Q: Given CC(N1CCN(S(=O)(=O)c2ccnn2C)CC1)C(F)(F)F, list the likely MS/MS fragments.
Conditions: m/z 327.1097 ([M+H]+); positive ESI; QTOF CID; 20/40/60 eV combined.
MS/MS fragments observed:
113.1083; 18% | 120.0629; 5% | 138.0534; 3% | 140.0693; 100% | 162.0972; 13% | 179.0798; 4% | 181.0957; 20% | 245.0574; 13% | 327.1105; 84%
CCS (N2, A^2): 162.8
